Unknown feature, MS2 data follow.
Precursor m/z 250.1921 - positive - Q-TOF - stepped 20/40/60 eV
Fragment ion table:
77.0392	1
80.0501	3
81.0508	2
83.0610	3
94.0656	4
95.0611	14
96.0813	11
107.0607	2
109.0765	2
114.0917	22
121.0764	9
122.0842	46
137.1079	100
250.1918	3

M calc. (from [M+H]+): 250.1921 - 1.0073 = 249.1848 Da
Candidates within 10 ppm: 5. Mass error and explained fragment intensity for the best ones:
C11H24FN3O2 -1.7 ppm, 10%
C14H23N3O +2.9 ppm, 99%
C7H20FN9 +9.0 ppm, 73%
C14H23N3O explains the most fragment signal, so it is taken as the formula (+2.9 ppm, 5 rings plus double bonds).
Top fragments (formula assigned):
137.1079 C8H13N2+, loss of C6H11NO
122.0842 C7H10N2+, loss of C7H14NO
121.0764 C7H9N2+, loss of C7H15NO
114.0917 C6H12NO+, loss of C8H12N2
96.0813 C6H10N+, loss of C8H14N2O
94.0656 C6H8N+, loss of C8H16N2O
83.0610 C4H7N2+, loss of C10H17NO
Observed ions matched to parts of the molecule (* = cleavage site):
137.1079 *Cc1c[nH]nc1C(C)(C)C
122.0842 *c1c[nH]nc1C(C)(C)C
121.0764 *c1c[nH]nc1C(C)(C)C
114.0917 *N1CC(O)C2(CC2)C1
Record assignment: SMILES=C1C(O)C2(CC2)CN1Cc1c[nH]nc1C(C)(C)C; formula=C14H23N3O
